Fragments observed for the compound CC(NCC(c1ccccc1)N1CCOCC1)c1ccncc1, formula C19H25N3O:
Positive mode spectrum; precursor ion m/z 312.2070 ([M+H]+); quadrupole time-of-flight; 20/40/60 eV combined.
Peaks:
77.040 71 (C6H5+)
78.036 41 (C5H4N+)
79.056 27 (C6H7+)
91.055 40 (C7H7+)
103.055 146 (C8H7+)
105.071 20 (C8H9+)
106.066 795 (C7H8N+)
120.082 387 (C8H10N+)
190.124 186 (C12H16NO+)
225.139 999 (C15H17N2+)
312.207 49 (C19H26N3O+)
